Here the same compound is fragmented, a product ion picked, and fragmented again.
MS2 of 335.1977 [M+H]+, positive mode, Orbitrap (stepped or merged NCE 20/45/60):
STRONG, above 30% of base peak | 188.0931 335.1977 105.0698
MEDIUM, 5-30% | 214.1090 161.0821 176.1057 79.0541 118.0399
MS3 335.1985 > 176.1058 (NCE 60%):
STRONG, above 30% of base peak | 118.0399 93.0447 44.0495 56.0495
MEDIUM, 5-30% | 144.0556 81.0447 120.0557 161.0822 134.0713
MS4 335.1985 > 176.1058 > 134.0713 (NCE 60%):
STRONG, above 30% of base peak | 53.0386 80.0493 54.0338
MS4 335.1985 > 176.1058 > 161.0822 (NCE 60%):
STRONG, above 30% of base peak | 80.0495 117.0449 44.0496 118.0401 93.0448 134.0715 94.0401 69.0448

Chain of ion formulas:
C19H23N6+ -(C10H11N2)-> C9H12N4+ -(C2H4N)-> C7H8N3+
C19H23N6+ -(C10H11N2)-> C9H12N4+ -(CH3)-> C8H9N4+
formula: C19H22N6
smiles: c1ccc(CCN2CCN(c3cc(-n4ccnc4)ncn3)CC2)cc1
